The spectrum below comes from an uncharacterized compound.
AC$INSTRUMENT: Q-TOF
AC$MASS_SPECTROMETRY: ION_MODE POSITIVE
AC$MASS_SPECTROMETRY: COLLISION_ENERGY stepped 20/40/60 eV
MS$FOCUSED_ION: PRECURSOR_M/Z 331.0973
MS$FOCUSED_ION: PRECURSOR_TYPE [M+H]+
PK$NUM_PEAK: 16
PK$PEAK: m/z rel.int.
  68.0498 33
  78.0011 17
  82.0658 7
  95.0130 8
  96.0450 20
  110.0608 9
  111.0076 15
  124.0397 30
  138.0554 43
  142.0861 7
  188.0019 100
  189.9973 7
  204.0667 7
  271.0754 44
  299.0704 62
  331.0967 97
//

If [M+H]+ is correct, the neutral compound is 331.0973 - 1.0073 = 330.0900 Da.
Against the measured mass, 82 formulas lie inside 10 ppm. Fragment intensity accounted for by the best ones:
C11H15FN6O3S -3.1 ppm, 42%
C11H12F2N6O4 +3.7 ppm, 89%
C13H18N2O6S +4.4 ppm, 91%
C12H19N4O3PS -4.6 ppm, 45%
Coverage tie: C13H18N2O6S and C11H12F2N6O4. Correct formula C13H18N2O6S, mass error +4.4 ppm, RDBE 6.
Key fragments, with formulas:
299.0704 C12H15N2O5S+, loss of methanol (CH4O)
271.0754 C11H15N2O4S+, loss of C2H4O2
188.0019 C6H6NO4S+, loss of C7H13NO2
138.0554 C7H8NO2+, loss of C6H11NO4S
124.0397 C6H6NO2+, loss of C7H13NO4S
111.0076 C5H3O3+, loss of C8H16N2O3S
96.0450 C5H6NO+, loss of C8H13NO5S
78.0011 CH4NOS+, loss of C12H15NO5
68.0498 C4H6N+, loss of C9H13NO6S
The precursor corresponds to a C13H18N2O6S species with structure CNS(=O)(=O)c1ccc(C(=O)N2CC(C)C(C(=O)OC)C2)o1.
Because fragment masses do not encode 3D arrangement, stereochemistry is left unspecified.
